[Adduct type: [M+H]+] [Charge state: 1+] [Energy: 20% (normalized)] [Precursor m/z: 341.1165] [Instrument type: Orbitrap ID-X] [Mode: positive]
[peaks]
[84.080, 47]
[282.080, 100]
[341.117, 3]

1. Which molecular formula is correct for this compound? C15H20N2O5S
2. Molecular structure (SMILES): CNC(=O)C1CCCCN1S(=O)(=O)c1cccc2c1OCCO2
